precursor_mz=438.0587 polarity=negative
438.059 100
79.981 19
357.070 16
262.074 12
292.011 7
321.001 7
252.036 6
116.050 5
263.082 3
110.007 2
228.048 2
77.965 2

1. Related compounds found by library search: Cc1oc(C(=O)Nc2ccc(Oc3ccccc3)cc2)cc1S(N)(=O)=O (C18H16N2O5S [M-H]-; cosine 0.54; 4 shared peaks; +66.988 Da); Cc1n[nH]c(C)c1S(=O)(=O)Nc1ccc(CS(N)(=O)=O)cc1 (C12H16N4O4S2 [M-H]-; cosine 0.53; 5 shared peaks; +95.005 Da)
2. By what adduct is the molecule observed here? [M-H]-
3. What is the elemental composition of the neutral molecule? C21H17N3O4S2
4. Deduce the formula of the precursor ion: C21H16N3O4S2-
5. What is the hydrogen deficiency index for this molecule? 15
6. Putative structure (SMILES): n1cc(-c2ccccc2)oc1-c1ccccc1C(=O)NCc1ccc(S(N)(=O)=O)s1
7. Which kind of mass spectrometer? Orbitrap ID-X
8. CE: NCE 20%
